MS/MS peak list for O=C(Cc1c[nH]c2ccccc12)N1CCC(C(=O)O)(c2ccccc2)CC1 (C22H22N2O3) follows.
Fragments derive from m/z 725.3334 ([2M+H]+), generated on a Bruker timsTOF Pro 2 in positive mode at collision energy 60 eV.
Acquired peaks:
130.066 (973, C9H8N+), 143.088 (59, C11H11+), 160.115 (301, C11H14N+), 171.093 (102, C11H11N2+), 206.117 (999), 363.171 (832)
Collision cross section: 269.0
